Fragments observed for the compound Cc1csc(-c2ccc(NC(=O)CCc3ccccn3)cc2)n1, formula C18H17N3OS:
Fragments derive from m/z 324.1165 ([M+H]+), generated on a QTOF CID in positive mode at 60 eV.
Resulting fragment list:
**MAJOR (30-100%)** 106.065
**MODERATE (5-30%)** 78.034 / 134.061
**MINOR (0-5%)** 117.058 / 77.038 / 79.054
